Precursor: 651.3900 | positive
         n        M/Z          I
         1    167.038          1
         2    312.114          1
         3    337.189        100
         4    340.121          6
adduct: [2M+Na]+
formula: C19H26N2O2
instrument: Bruker timsTOF Pro 2
collision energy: stepped 20/40/60 eV
ccs: 259.4
